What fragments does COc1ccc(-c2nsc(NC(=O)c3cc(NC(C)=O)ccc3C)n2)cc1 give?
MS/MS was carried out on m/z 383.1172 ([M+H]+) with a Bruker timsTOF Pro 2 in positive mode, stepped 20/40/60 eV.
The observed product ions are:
<5%: 107.0498 [C7H7O+] 79.0550 [C6H7+] 77.0393 [C6H5+]
5-30%: 148.0768 [C9H10NO+]
>30%: 383.1178 [C19H19N4O3S+] 176.0717 [C10H10NO2+] 106.0659 [C7H8N+]
CCS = 195.0
